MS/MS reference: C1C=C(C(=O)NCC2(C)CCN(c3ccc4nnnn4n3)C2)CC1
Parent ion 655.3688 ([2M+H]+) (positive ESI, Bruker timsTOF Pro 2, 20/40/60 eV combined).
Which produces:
STRONG (above 30% of base peak): 328.189
MEDIUM (5-30%): 272.176, 95.049
WEAK (below 5%): 207.150, 161.108, 148.101
CCS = 244.9
